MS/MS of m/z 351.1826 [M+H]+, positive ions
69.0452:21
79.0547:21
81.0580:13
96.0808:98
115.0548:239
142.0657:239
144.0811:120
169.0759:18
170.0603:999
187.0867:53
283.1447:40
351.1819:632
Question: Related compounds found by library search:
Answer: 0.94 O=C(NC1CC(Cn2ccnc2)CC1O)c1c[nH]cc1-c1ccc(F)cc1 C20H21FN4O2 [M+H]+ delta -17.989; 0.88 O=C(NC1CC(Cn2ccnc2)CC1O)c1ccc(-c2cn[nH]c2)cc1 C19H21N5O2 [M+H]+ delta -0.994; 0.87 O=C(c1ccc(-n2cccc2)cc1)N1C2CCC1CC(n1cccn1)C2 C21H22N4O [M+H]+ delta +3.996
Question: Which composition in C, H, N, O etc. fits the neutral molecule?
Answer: C20H22N4O2
Question: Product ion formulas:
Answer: 187.0867 C11H11N2O+, 170.0603 C11H8NO+, 144.0811 C10H10N+, 142.0657 C10H8N+, 96.0808 C6H10N+
Question: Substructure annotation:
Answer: amide; alcohol; benzene ring; imidazole
Question: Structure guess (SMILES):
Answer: O=C(NC1CC(Cn2ccnc2)CC1O)c1c[nH]cc1-c1ccccc1
Question: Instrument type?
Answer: Bruker timsTOF Pro 2
Question: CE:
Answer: 20/40/60 eV combined
Question: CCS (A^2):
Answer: 262.6
